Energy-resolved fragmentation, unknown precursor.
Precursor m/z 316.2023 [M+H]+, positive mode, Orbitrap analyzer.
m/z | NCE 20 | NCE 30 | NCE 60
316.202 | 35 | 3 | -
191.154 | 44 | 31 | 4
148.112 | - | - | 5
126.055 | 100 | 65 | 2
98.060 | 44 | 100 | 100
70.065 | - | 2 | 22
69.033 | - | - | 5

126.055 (C6H8NO2+) rules the low-energy spectrum, and 98.060 (C5H8NO+) rules the high-energy one.
- For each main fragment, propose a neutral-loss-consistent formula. 191.154 C12H19N2+, 126.055 C6H8NO2+, 98.060 C5H8NO+, 70.065 C4H8N+
- Give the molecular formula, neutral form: C18H25N3O2
- Elucidated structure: Cc1cccc(C)c1N1CCN(C(=O)CN2CCCC2=O)CC1
